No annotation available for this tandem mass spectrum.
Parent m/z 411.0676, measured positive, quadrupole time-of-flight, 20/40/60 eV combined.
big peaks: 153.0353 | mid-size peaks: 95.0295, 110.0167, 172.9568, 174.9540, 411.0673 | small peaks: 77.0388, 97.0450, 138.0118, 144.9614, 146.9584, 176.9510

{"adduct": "[M+H]+", "formula": "C19H17Cl2FN2O3", "smiles": "COc1ccc(F)cc1C(=O)N1CCN(C(=O)c2ccc(Cl)cc2Cl)CC1"}
